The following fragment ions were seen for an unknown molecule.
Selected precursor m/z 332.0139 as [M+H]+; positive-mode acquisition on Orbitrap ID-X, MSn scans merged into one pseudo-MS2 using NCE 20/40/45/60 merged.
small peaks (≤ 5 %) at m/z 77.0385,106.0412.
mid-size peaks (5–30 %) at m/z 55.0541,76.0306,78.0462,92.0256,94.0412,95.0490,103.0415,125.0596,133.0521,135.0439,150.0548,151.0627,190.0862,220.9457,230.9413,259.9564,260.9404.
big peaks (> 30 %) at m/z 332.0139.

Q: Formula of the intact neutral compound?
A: C12H14INO2
Q: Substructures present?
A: methoxy, benzene ring
Q: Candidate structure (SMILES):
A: COc1cccc(C2=NC(C)(C)CO2)c1I
